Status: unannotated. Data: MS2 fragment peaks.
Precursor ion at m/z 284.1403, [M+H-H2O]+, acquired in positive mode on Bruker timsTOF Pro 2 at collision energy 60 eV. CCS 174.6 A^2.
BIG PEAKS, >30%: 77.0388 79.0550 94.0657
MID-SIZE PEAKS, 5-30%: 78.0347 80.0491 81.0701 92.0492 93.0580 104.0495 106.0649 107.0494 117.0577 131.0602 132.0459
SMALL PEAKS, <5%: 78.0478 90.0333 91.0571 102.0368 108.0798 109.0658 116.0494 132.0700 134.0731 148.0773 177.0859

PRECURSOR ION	C16H18N3O2+
FORMULA	C16H19N3O3
GROUPS	amide, alcohol, benzene ring
SMILES	O=C(Cc1noc(CC2(O)CCCC2)n1)Nc1ccccc1
